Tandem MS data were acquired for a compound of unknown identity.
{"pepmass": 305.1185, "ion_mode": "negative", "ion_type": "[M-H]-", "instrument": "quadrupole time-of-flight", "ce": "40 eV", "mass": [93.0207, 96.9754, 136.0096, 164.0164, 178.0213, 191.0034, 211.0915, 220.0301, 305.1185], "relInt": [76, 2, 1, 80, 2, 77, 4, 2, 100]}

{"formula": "C13H18N6OS", "smiles": "CC1CN(C(=O)Cc2csc(-c3nnc[nH]3)n2)CC(C)N1"}
